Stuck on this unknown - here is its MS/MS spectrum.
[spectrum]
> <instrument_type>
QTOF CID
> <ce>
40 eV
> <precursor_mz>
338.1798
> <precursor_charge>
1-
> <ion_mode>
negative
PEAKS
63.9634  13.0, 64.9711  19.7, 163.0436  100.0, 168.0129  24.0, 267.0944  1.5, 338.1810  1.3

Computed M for [M-H]-: 338.1798 + 1.0073 = 339.1871
28 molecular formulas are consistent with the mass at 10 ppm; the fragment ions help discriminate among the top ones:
C18H29NO3S +0.8 ppm, 100%
C15H30FNO4S -2.6 ppm, 85%
C19H22FN5 +3.4 ppm, 78%
C15H33NO3S2 -9.2 ppm, 84%
Record: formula C18H29NO3S; mass accuracy +0.8 ppm; RDBE 5; chosen by fragment support.
Top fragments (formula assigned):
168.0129 C7H6NO2S-, loss of C11H22O
163.0436 C6H11O3S-, loss of C12H17N
64.9711 HO2S-, loss of C18H27NO
63.9634 O2S-, loss of C18H28NO
The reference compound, CCC(CC)C(NS(=O)(=O)CC1CCOCC1)c1ccccc1, has the formula C18H29NO3S.
